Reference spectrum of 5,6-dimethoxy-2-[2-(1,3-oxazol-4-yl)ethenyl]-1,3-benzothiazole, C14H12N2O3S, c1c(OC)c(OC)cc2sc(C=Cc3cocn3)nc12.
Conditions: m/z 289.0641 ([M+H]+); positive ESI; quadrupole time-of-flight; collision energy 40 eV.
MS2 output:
216.0359 : 14 C11H8N2OS+
217.0430 : 16 C11H9N2OS+
218.0276 : 13 C11H8NO2S+
244.0302 : 10 C12H8N2O2S+
245.0383 : 63 C12H9N2O2S+
246.0373 : 17
273.0333 : 100 C13H9N2O3S+
CCS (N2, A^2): 164.1
